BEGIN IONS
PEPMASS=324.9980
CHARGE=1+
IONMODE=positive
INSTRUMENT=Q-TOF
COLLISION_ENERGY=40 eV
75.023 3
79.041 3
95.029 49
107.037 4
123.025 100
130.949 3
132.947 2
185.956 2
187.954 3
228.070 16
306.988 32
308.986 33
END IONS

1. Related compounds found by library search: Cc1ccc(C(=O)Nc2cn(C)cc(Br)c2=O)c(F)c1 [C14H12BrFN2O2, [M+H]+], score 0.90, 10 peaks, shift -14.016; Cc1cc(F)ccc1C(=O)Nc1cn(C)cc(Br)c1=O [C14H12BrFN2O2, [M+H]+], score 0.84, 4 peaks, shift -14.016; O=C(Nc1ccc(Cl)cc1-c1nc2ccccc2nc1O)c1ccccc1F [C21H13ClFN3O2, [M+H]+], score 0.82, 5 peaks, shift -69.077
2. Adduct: [M+H]+
3. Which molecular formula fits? C13H10BrFN2O2
4. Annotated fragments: 306.988 C13H9BrFN2O+, 123.025 C7H4FO+, 95.029 C6H4F+
5. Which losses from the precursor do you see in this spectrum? H2O (water) to 306.988
6. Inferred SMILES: Cn1cc(Br)c(=O)c(NC(=O)c2cccc(F)c2)c1
